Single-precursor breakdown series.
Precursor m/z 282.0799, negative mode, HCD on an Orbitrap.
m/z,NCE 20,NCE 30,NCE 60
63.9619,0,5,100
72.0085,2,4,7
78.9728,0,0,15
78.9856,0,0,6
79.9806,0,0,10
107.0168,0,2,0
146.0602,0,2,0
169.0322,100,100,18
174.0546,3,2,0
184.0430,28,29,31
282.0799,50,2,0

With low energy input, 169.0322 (C8H9O2S-) is the prominent product ion; with high energy input, 63.9619 (O2S-) is.
adduct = [M-H]-
fragments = 184.0430 C8H10NO2S-; 169.0322 C8H9O2S-; 78.9728 HNO2S-; 63.9619 O2S-
formula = C13H17NO4S
smiles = N(C(CC=C)C(=O)O)S(=O)(=O)c1ccccc1CC
